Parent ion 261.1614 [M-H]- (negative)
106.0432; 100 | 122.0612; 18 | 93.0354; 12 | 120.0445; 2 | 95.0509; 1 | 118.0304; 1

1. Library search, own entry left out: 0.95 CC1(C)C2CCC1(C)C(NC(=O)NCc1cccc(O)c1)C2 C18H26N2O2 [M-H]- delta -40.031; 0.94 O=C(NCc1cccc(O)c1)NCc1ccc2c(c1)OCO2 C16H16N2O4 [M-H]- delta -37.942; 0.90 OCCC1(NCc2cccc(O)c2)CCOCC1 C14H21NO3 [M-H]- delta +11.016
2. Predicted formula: C15H22N2O2
3. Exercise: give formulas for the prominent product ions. 122.0612 C7H8NO-, 106.0432 C7H6O-, 93.0354 C6H5O-
4. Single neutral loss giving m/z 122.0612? C8H13NO
5. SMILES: CC(C)C1(CNC(=O)NCc2cccc(O)c2)CC1
6. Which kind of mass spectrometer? Bruker timsTOF Pro 2
7. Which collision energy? 60 eV
8. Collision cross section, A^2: 163.0
